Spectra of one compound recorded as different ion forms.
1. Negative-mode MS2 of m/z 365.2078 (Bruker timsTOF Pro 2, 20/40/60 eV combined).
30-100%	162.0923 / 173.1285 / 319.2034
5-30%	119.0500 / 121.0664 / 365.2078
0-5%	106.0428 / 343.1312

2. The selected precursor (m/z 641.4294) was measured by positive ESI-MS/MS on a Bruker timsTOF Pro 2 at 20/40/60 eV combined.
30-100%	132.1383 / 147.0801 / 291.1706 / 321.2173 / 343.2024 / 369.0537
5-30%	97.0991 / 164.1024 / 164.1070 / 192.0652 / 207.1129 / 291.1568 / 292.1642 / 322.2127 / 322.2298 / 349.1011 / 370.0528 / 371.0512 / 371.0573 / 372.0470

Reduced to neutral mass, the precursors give 320.2096 from 365.2078 as [M+HCOO]-, 320.2111 from 641.4294 as [2M+H]+.
formula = C18H28N2O3
fragments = from the [M+HCOO]- precursor, 319.2034 C18H27N2O3-, 173.1285 C8H17N2O2-, 162.0923 C10H12NO-, 121.0664 C8H9O-, 119.0500 C8H7O-
smiles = CC(NC(=O)NC(CCO)C(C)(C)C)C1COc2ccccc21
